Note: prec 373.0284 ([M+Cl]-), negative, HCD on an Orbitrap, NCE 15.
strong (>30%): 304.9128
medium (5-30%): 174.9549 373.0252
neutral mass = 338.0589
candidate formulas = C16H16Cl2N2O2 (+0.3 ppm), C14H12ClFN4O3 (+2.4 ppm), C20H7FN4O (-4.1 ppm); 62 CHNOPSFCl formulas within 5 ppm
formula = C16H16Cl2N2O2
precursor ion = C16H16Cl3N2O2-
